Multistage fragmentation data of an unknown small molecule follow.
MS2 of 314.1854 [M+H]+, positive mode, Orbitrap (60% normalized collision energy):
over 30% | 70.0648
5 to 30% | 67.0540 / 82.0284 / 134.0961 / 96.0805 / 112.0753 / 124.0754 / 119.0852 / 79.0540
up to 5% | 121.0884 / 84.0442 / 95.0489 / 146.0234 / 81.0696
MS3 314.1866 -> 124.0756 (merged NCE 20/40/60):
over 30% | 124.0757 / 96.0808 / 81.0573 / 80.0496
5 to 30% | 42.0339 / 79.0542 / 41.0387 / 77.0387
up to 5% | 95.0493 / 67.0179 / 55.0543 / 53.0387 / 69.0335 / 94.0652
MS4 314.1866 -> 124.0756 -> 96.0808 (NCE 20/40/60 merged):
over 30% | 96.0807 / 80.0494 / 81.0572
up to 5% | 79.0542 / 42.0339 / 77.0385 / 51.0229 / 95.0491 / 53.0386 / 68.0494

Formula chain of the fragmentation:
C18H24N3O2+ -(C11H14N2O)-> C7H10NO+ -(CO)-> C6H10N+
{"formula": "C18H23N3O2", "smiles": "Cc1cc(C)c(NC(=O)N2CCCC2c2cc(C)no2)c(C)c1"}
